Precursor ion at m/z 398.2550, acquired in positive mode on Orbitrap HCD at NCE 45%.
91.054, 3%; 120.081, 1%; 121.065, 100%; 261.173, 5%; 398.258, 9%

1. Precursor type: [M+H]+
2. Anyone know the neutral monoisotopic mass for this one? 397.2478
3. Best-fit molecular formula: C22H31N5O2
4. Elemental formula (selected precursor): C22H32N5O2+
5. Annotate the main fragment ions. 121.065 C8H9O+, 91.054 C7H7+
6. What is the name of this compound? 3-{1-[6-(ETHYLAMINO)PYRIMIDIN-4-YL]PIPERIDIN-4-YL}-N-[(4-METHOXYPHENYL)METHYL]PROPANAMIDE
7. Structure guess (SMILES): CCNc1cc(N2CCC(CCC(=O)NCc3ccc(OC)cc3)CC2)ncn1
